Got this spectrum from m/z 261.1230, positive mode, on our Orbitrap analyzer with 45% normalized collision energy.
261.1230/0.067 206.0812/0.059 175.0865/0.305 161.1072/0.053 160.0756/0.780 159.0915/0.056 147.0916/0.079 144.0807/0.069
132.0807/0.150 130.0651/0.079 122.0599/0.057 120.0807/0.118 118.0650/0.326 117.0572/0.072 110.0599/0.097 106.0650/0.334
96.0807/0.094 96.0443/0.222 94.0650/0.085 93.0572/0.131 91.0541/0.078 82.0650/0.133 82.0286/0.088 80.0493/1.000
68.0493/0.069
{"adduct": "[M+H]+", "formula": "C14H16N2O3", "smiles": "O=C(O)C1CCC(=O)N(C2CC2)C1c1ccncc1"}
